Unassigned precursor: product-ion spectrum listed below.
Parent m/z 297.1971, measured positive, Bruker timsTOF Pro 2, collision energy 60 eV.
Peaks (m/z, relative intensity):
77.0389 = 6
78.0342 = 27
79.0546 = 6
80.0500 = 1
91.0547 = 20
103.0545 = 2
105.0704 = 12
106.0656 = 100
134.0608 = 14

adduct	[M+H]+
formula	C19H24N2O
name	N-(3-methyl-3-phenylbutan-2-yl)-3-(pyridin-2-yl)propanamide
smiles	CC(NC(=O)CCc1ccccn1)C(C)(C)c1ccccc1
